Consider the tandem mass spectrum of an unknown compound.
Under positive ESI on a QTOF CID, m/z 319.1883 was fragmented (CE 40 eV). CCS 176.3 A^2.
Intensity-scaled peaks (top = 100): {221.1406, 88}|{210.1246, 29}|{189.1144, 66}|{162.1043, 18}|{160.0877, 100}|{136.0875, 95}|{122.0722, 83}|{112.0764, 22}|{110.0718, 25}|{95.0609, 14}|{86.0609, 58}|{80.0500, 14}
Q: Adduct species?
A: [M+H]+
Q: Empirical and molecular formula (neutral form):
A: C15H22N6O2
Q: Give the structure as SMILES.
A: CCc1nc(CN2CC(OC)CC2c2nc(C3CC3)n[nH]2)no1
